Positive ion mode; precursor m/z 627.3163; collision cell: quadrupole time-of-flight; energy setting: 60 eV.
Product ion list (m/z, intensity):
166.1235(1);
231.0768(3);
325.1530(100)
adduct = [2M+Na]+
formula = C17H22N2O3
groups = amide; lactam; methoxy; benzene ring
smiles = COc1cccc(C2(NC(=O)C3CCN(C)C(=O)C3)CC2)c1
name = N-[1-(3-methoxyphenyl)cyclopropyl]-1-methyl-2-oxopiperidine-4-carboxamide
